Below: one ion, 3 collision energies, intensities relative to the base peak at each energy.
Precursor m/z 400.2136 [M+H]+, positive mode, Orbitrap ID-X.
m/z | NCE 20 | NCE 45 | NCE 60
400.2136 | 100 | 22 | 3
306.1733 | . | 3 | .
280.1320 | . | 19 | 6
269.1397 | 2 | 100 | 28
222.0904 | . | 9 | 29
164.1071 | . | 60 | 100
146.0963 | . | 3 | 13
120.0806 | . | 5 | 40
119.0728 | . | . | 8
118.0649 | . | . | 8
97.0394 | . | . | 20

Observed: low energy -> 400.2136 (C24H26N5O+) base peak; high energy -> 164.1071 (C10H14NO+) base peak.
{"fragments": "280.1320 C16H16N4O+, 164.1071 C10H14NO+, 146.0963 C10H12N+, 120.0806 C8H10N+", "formula": "C24H25N5O", "name": "N-(3,5-DIMETHYLPHENYL)-2-[4-(MORPHOLIN-4-YL)PHENYL]IMIDAZO[1,2-A]PYRAZIN-3-AMINE", "smiles": "Cc1cc(C)cc(Nc2c(-c3ccc(N4CCOCC4)cc3)nc3cnccn23)c1"}
